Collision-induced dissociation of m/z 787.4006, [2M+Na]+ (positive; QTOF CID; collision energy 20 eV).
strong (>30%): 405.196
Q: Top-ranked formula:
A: C20H28F2N2O3
Q: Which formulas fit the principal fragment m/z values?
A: 405.196 C20H28F2N2NaO3+
